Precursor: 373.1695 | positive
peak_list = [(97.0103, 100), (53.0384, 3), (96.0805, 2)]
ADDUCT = [M+H]+
CANDIDATE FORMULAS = C19H30ClO3P (+0.3 ppm), C19H24N4O2S (+0.6 ppm), C17H31Cl2FO3 (-3.2 ppm); 41 CHNOPSFCl formulas within 5 ppm
FORMULA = C19H24N4O2S
FRAGMENTS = 97.0103 C5H5S+, 53.0384 C4H5+
SMILES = c1ccsc1CN1CCC(CNC(=O)c2cc(=O)[nH]c(C3CC3)n2)CC1
INSTRUMENT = Orbitrap ID-X
COLLISION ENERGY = 60% (normalized)
